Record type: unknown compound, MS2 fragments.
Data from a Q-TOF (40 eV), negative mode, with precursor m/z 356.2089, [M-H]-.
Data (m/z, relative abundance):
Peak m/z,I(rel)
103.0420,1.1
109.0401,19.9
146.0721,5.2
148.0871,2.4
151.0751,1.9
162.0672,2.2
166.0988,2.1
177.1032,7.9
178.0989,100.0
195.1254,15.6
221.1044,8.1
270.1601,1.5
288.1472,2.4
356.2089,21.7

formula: C19H27N5O2
smiles: COCc1n[nH]c(C2CCCCN2C(=O)c2cccn2C2CCCC2)n1
